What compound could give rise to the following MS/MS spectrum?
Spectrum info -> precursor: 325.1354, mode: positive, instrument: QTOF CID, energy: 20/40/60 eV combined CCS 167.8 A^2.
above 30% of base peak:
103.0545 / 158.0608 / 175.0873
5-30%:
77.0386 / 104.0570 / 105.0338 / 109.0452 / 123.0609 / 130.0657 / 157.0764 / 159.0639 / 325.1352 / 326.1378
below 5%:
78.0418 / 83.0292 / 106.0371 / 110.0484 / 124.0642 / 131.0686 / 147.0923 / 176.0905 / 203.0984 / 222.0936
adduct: [M+H]+
formula: C19H17FN2O2
smiles: O=C(CCc1ccc(F)cc1)NCc1coc(-c2ccccc2)n1
name: 3-(4-fluorophenyl)-N-[(2-phenyl-1,3-oxazol-4-yl)methyl]propanamide
